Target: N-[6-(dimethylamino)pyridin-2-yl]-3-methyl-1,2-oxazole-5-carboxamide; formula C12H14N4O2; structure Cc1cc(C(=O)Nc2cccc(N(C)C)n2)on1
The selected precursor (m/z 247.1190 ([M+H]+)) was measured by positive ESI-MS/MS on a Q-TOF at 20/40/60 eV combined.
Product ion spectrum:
mz = np.array([247.1194, 121.0764, 164.0823, 82.0295, 106.0532, 79.0425, 94.0638, 188.0822, 108.0689, 93.0579, 92.0488, 138.1030, 110.0243, 219.1242, 105.0466])
intensity = np.array([100, 68, 44, 35, 19, 18, 17, 14, 13, 12, 10, 10, 9, 8, 7])
ann = ["C12H15N4O2+", "C7H9N2+", "C8H10N3O+", "C4H4NO+", "C6H6N2+", "C5H5N+", "", "", "C6H8N2+", "", "C6H6N+", "C7H12N3+", "C5H4NO2+", "C11H15N4O+", "C6H5N2+"]
